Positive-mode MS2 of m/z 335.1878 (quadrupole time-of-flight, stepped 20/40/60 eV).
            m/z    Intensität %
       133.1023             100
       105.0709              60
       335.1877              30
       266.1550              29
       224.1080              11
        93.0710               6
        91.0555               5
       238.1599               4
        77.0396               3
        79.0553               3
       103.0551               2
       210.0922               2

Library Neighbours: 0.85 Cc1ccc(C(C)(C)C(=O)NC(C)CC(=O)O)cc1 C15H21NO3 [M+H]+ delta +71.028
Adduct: [M+H]+
Neutral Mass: 334.1794
Formula: C20H22N4O
Precursor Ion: C20H23N4O+
Fragments: 266.1550 C18H20NO+, 133.1023 C10H13+, 93.0710 C7H9+
Diagnostic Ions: 91.0555 = benzyl/tropylium, 77.0396 = phenyl
Groups: amide, benzene ring
Name: 2-methyl-2-(4-methylphenyl)-N-{3-[(1H-1,2,4-triazol-1-yl)methyl]phenyl}propanamide
Smiles: Cc1ccc(C(C)(C)C(=O)Nc2cccc(Cn3cncn3)c2)cc1
